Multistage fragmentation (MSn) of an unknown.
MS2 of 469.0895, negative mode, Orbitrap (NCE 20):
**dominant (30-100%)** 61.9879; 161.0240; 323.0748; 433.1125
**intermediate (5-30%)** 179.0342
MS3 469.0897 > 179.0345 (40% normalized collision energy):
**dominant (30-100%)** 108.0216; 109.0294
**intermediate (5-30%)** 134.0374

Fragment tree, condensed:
C21H22ClO10- -(C12H15ClO6)-> C9H7O4-
Adduct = [M+Cl]-
Formula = C21H22O10
Smiles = O=C1C=CC(O)(C=CC(=O)OCC2OC(Oc3ccc(O)cc3)C(O)C(O)C2O)C=C1
Name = Robustaside D
Main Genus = Grevillea
